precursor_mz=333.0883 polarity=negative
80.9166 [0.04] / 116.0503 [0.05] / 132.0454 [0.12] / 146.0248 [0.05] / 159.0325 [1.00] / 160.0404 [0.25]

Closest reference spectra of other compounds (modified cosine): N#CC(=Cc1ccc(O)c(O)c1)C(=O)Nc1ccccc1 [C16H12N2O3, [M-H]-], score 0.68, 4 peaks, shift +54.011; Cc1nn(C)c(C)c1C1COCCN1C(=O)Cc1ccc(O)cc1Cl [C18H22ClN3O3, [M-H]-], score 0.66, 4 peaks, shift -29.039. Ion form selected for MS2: [M-H]-. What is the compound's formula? C19H14N2O4. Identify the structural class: Indolyl carboxylic acids and derivatives. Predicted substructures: carboxylic acid, imide, benzene ring, indole. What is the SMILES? C1(=O)c2ccccc2C(=O)N1C(Cc1c[nH]c2ccccc12)C(=O)O. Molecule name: phathalic-anhydride L-tryptophan. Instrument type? Orbitrap ID-X. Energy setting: NCE 60%.
